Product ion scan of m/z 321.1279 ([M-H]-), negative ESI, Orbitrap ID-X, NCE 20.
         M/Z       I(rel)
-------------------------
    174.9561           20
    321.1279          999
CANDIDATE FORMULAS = C16H22N2O3S (+0.2 ppm), C14H16F2N6O (-0.6 ppm), C10H23N6O2PS (+3.4 ppm), C13H20F2N2O5 (+3.6 ppm); 23 CHNOPSFCl formulas within 5 ppm
FORMULA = C16H22N2O3S
